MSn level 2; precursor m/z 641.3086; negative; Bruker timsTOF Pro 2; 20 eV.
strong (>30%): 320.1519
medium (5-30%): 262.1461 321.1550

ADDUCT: [2M-H]-
FORMULA: C17H23NO5
FRAGMENTS: 320.1519 C17H22NO5-, 262.1461 C15H20NO3-
RDBE: 7
GROUPS: carboxylic acid; amide; benzene ring
SMILES: O1CCC(C)N(C(=O)c2cc(C)c(OCC(=O)O)c(C)c2)CC1
NAME: 2-[2,6-dimethyl-4-(5-methyl-1,4-oxazepane-4-carbonyl)phenoxy]acetic acid
